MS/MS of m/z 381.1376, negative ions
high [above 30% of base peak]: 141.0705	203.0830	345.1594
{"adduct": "[M+Cl]-", "candidate_formulas": "C22H22N2O2 (+0.2 ppm), C15H27F4O2P (-0.8 ppm), C13H28ClFN2O5 (+3.2 ppm), C12H28FN2O6P (+3.7 ppm); 25 CHNOPSFCl formulas within 5 ppm", "formula": "C22H22N2O2", "fragments": "345.1594 C22H21N2O2-, 203.0830 C11H11N2O2-, 141.0705 C11H9-", "smiles": "CC(C)C(=O)Nc1cccc(NC(=O)Cc2cccc3ccccc23)c1", "name": "2-methyl-N-{3-[(1-naphthylacetyl)amino]phenyl}propanamide", "instrument": "Orbitrap ID-X", "collision_energy": "NCE 15/20/60 merged"}
